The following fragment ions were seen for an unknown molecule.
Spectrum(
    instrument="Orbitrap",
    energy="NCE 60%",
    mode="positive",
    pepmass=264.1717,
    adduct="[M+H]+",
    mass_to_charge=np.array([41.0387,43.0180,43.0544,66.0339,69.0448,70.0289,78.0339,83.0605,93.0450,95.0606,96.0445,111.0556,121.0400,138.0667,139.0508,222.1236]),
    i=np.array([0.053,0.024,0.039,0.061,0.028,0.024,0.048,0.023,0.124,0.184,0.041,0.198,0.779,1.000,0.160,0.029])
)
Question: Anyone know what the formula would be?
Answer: C14H21N3O2
Question: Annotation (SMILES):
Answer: c1cc(NC(C)C)ncc1C(=O)NC1(C)CCOC1
